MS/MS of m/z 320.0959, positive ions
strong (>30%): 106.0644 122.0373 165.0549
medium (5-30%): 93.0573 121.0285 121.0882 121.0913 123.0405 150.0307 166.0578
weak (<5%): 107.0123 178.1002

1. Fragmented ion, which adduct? [M+H]+
2. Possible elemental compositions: C16H17NO4S (+2.5 ppm), C15H20Cl2FNO (-6.2 ppm), C12H10F5N5 (+9.4 ppm); 58 CHNOPSFCl formulas within 10 ppm
3. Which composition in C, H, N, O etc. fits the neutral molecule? C16H17NO4S
4. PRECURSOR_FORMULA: C16H18NO4S+
5. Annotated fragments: 122.0373 C7H6O2+, 121.0285 C7H5O2+, 106.0644 C7H8N+
6. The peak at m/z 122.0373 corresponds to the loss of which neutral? C9H12NO2S
7. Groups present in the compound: carboxylic acid; aniline nitrogen; sulfonamide; benzene ring
8. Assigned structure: O=S(=O)(c1cc(C(=O)O)ccc1C)N(CC)c1ccccc1
9. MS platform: Bruker timsTOF Pro 2
10. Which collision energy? 40 eV
11. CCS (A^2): 172.7
